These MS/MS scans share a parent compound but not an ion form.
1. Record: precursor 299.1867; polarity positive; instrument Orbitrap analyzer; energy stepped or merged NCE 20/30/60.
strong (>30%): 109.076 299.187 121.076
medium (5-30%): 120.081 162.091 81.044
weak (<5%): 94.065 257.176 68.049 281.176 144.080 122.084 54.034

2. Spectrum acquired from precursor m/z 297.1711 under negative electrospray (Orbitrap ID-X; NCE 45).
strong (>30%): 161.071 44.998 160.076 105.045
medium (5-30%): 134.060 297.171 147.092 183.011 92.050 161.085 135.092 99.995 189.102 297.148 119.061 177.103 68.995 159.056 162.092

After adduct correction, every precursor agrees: 298.1794 from 299.1867 as [M+H]+, 298.1784 from 297.1711 as [M-H]-.
1. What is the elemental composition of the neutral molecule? C17H22N4O
2. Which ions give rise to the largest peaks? from the [M+H]+ precursor, 162.091 C10H12NO+, 121.076 C7H9N2+, 120.081 C8H10N+, 109.076 C6H9N2+, 81.044 C4H5N2+
3. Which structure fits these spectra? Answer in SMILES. CC(=O)Nc1cccc(C(C)NCc2cnc3n2CCC3)c1
